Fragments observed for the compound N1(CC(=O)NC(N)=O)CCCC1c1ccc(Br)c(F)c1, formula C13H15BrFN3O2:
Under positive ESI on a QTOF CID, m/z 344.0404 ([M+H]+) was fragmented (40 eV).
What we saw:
|m/z|相対強度|帰属|
|---:|---:|---:|
|256.0136|17|C11H12BrFN+|
|226.9871|15|C10H9BrF+|
|186.9563|14|C7H5BrF+|
|148.0688|100|C10H9F+|
|147.0610|60|C10H8F+|
|146.0531|3|C10H7F+|
|133.0454|5|C9H6F+|
|128.0622|5||
|127.0550|4||
